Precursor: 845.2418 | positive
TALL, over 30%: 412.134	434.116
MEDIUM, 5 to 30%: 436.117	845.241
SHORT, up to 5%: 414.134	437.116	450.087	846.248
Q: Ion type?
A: [2M+Na]+
Q: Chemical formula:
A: C21H21N3O4S
Q: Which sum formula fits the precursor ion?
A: C42H42N6NaO8S2+
Q: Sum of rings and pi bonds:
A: 13
Q: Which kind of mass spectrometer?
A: Bruker timsTOF Pro 2
Q: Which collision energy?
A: 20 eV
Q: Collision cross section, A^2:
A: 274.1
